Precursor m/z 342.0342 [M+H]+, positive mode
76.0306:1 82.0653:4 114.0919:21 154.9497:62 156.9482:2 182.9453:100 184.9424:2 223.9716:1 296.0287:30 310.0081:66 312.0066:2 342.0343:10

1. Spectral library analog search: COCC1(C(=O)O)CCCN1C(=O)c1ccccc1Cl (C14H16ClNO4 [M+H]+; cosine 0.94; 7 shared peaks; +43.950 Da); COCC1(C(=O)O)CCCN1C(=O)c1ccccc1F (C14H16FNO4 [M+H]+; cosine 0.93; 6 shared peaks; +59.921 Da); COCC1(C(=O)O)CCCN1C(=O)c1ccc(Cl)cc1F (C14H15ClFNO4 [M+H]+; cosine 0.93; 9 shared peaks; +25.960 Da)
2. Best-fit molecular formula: C14H16BrNO4
3. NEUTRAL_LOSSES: CH4O (methanol) to 310.0081; CH2O2 (formic acid (or H2O + CO)) to 296.0287
4. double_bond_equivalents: 7
5. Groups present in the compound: carboxylic acid, amide, methoxy, benzene ring, pyrrolidine, aryl bromide
6. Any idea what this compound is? 1-(3-bromobenzoyl)-2-(methoxymethyl)pyrrolidine-2-carboxylic acid
7. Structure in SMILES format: COCC1(C(=O)O)CCCN1C(=O)c1cccc(Br)c1
8. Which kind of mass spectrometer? Bruker timsTOF Pro 2
9. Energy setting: 20/40/60 eV combined
10. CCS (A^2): 167.1
